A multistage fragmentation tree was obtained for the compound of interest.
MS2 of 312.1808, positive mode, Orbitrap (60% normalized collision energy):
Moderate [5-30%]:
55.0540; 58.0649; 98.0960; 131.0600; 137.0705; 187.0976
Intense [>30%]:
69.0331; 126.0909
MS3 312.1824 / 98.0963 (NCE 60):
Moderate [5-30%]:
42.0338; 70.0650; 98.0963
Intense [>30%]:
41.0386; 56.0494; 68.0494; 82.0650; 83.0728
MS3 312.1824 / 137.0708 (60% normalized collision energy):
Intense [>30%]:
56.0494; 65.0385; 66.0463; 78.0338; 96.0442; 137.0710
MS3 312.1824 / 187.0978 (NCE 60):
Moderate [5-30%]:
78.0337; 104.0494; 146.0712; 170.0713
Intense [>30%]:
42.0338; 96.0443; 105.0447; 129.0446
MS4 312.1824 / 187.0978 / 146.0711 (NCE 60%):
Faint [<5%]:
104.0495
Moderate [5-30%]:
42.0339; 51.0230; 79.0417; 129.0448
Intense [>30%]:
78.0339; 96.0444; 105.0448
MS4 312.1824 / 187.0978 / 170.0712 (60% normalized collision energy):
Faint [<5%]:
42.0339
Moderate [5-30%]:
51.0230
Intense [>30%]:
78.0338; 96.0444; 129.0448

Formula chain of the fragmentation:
C17H22N5O+, minus C11H10N4O gives C6H12N+
C17H22N5O+, minus C7H11NO gives C10H11N4+, minus C2H3N gives C8H8N3+
C17H22N5O+, minus C7H11NO gives C10H11N4+, minus H3N gives C10H8N3+
Which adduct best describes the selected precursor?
[M+H]+
Empirical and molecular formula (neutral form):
C17H21N5O
Structure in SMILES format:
Cc1nc(NC(C)CN2CCCC2=O)cc(-c2ccccn2)n1
